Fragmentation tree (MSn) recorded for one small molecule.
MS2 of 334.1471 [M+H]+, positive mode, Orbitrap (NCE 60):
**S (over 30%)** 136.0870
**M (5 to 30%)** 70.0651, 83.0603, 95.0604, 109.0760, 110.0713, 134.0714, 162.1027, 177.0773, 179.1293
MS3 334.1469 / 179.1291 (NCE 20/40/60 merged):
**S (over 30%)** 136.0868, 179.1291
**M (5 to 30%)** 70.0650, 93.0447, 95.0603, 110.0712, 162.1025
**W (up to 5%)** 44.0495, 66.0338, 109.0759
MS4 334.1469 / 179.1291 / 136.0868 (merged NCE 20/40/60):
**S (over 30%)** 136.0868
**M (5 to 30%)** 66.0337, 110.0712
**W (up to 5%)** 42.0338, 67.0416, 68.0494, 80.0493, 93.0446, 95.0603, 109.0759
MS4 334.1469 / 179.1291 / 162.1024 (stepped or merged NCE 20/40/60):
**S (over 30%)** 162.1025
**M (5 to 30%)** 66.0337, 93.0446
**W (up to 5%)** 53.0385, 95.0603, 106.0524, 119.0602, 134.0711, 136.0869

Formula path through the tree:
C16H18F2N5O+, minus C7H3F2NO gives C9H15N4+, minus C2H5N gives C7H10N3+
C16H18F2N5O+, minus C7H3F2NO gives C9H15N4+, minus H3N gives C9H12N3+
Q: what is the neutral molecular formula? C16H17F2N5O. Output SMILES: Cc1ccc(N2CCN(C(=O)Nc3cc(F)cc(F)c3)CC2)nn1.
